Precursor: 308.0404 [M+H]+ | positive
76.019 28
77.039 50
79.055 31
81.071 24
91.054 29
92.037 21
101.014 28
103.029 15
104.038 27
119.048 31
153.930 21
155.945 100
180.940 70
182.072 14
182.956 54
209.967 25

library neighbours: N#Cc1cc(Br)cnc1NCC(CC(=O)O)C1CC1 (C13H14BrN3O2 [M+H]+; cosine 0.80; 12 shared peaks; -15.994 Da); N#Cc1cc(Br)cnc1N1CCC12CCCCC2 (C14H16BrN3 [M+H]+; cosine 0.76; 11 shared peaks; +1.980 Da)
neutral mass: 307.0320
formula: C13H14BrN3O
smiles: C1COCCC12CC2Nc1ncc(Br)cc1C#N
instrument: Bruker timsTOF Pro 2
collision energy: 60 eV
